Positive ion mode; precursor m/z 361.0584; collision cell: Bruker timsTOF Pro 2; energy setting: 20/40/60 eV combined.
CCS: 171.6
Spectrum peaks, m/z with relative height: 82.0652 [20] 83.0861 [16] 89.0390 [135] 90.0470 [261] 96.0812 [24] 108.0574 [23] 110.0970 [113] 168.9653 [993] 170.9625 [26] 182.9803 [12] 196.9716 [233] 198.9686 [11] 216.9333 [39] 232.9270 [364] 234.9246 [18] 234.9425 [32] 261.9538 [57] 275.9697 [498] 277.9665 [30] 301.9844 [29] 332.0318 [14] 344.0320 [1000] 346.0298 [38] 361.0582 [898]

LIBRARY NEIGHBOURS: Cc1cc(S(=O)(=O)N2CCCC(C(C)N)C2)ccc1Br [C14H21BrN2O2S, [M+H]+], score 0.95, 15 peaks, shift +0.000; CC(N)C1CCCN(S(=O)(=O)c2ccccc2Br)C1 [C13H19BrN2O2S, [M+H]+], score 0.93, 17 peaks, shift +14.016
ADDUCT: [M+H]+
FORMULA: C14H21BrN2O2S
FRAGMENTS: 344.0320 C14H19BrNO2S+, 275.9697 C9H11BrNO2S+, 232.9270 C7H6BrO2S+, 168.9653 C7H6Br+, 90.0470 C7H6+
NEUTRAL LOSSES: H3N (ammonia) to 344.0320
SMILES: Cc1ccc(Br)c(S(=O)(=O)N2CCCC(C(C)N)C2)c1
